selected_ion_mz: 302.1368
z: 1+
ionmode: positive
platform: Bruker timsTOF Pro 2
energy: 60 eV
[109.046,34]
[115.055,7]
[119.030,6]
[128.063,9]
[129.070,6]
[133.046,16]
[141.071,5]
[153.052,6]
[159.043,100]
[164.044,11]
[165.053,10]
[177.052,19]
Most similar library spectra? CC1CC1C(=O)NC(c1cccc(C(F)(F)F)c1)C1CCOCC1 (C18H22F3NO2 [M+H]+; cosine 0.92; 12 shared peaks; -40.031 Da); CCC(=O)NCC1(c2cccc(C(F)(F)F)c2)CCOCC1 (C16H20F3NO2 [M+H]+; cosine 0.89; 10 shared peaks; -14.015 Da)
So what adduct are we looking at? [M+H]+
Possible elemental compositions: C15H18F3NO2 (+1.9 ppm), C11H20N5O3P (-2.8 ppm), C9H20FN3O7 (+3.3 ppm), C8H21FN5O4P (-6.6 ppm), C9H21ClFN5O3 (-7.2 ppm); 34 CHNOPSFCl formulas within 10 ppm
What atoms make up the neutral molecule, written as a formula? C15H18F3NO2
Structure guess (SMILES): CC(=O)NCC1(c2cccc(C(F)(F)F)c2)CCOCC1
